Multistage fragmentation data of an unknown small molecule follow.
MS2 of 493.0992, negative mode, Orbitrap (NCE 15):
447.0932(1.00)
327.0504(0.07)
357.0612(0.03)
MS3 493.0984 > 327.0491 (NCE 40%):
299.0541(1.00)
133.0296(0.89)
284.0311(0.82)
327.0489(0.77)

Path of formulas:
C22H21O13- -(C5H10O6)-> C17H11O7-
Question: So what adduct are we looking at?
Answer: [M+HCOO]-
Question: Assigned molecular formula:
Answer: C21H20O11
Question: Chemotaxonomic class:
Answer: Flavonoid glycosides
Question: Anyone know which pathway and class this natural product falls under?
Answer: Shikimates and Phenylpropanoids; Flavonoids; Flavones
Question: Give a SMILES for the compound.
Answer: O=c1cc(-c2ccc(O)c(O)c2)oc2c(C3OC(CO)C(O)C(O)C3O)c(O)cc(O)c12
Question: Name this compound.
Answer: Orientin
Question: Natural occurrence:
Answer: Passiflora incarnata, Vitex polygama, Trollius chinensis, Retama sphaerocarpa, among others
